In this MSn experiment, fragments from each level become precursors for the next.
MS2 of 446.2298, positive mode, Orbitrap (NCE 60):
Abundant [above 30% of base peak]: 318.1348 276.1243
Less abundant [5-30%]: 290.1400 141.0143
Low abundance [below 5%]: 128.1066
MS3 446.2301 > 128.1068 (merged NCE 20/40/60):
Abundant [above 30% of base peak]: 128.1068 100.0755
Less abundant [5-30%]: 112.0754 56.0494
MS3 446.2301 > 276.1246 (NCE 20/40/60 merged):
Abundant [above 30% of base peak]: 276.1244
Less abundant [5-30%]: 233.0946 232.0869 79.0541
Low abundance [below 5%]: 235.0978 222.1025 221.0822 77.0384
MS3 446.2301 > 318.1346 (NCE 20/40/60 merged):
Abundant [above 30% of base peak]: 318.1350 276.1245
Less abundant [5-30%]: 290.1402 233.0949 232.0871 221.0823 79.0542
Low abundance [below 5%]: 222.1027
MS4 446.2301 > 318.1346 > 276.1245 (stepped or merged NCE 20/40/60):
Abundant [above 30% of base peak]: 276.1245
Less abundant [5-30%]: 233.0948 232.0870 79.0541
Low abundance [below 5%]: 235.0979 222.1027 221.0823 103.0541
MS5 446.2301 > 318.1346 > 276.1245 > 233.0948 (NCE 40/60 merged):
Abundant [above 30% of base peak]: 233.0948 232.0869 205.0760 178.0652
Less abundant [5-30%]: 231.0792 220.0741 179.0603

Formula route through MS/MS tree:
C24H28N7O2+ -(C17H14N6O)-> C7H14NO+
C24H28N7O2+ -(C8H14N2O2)-> C16H14N5+
C24H28N7O2+ -(C6H12N2O)-> C18H16N5O+ -(C2H2O)-> C16H14N5+ -(CH3N2)-> C15H11N3+
ADDUCT	[M+H]+
FORMULA	C24H27N7O2
SMILES	Cc1ccc(C)c(-c2cc3c4nnc(CCC(=O)N5CCC(C(N)=O)CC5)n4ccn3n2)c1
